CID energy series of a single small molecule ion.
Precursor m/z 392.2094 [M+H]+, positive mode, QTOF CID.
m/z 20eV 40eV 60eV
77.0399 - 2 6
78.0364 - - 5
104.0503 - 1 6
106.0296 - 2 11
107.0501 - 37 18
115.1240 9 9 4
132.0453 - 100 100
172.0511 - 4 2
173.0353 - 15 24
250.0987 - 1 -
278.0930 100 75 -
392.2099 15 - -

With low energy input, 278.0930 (C16H12N3O2+) is the prominent product ion; with high energy input, 132.0453 (C8H6NO+) is.
Write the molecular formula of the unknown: C22H25N5O2
Annotated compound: N-{4-[(4-ethylpiperazin-1-yl)methyl]phenyl}-5-(pyridin-3-yl)-1,2-oxazole-3-carboxamide
Assigned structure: CCN1CCN(Cc2ccc(NC(=O)c3cc(-c4cccnc4)on3)cc2)CC1
